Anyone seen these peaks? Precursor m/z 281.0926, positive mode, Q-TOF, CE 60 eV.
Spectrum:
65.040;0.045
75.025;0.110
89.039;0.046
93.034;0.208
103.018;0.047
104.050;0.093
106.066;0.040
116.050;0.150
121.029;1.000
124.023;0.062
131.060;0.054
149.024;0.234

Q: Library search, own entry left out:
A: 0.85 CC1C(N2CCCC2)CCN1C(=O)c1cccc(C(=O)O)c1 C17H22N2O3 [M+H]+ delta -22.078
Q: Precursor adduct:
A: [M+H]+
Q: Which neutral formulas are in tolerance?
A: C16H12N2O3 (+1.9 ppm), C14H17O4P (-4.0 ppm), C10H13N6O2P (+5.6 ppm); 35 CHNOPSFCl formulas within 10 ppm
Q: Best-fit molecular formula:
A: C16H12N2O3
Q: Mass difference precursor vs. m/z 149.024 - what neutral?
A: C8H8N2
Q: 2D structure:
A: O=C(O)c1cccc(C(=O)Nc2ccc3[nH]ccc3c2)c1
